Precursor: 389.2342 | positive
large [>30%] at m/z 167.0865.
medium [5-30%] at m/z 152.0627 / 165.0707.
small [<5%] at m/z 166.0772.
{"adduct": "[M+H]+", "neutral_mass": "388.2263", "candidate_formulas": "C24H28N4O (+1.6 ppm), C23H33ClN2O (-3.1 ppm), C15H31F3N4O4 (-7.3 ppm), C16H29FN6O4 (+9.0 ppm), C17H35ClF2N2O3 (-9.0 ppm); 54 CHNOPSFCl formulas within 10 ppm", "formula": "C24H28N4O", "smiles": "c1ccc(C(c2ccccc2)N2CCN(Cc3nnc(C4CCC4)o3)CC2)cc1", "instrument": "Bruker timsTOF Pro 2", "collision_energy": "40 eV", "ccs": "196.5"}
